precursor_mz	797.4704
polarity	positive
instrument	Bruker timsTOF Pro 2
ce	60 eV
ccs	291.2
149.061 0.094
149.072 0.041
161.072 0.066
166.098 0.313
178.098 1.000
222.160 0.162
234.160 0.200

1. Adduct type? [2M+H]+
2. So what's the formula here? C22H30N4O3
3. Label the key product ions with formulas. 234.160 C13H20N3O+; 222.160 C12H20N3O+; 178.098 C9H12N3O+; 166.098 C8H12N3O+; 161.072 C9H9N2O+; 149.072 C8H9N2O+; 149.061 C9H9O2+
4. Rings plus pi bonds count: 10
5. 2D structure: COCc1ccc(C(=O)NCC2CC(=O)N(C(C)(C)C)C2c2cnn(C)c2)cc1
